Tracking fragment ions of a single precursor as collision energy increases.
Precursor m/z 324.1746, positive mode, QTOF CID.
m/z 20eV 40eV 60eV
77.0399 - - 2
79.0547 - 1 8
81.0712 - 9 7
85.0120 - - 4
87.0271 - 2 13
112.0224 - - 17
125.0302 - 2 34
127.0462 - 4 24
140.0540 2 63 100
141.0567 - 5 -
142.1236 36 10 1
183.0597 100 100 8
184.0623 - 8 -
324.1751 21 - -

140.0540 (C7H10NS+) becomes the base peak at high energy, while 183.0597 (C8H11N2OS+) holds that role at low energy.
Precursor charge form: [M+H]+
Interpreted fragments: 183.0597 C8H11N2OS+; 142.1236 C8H16NO+; 140.0540 C7H10NS+; 127.0462 C6H9NS+; 125.0302 C6H7NS+; 112.0224 C5H6NS+
Molecular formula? C16H25N3O2S
What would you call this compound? N-[2-(5-ethyl-1,3-thiazol-2-yl)ethyl]-6-oxa-9-azaspiro[3.6]decane-9-carboxamide
Structure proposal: CCc1cnc(CCNC(=O)N2CCOCC3(CCC3)C2)s1
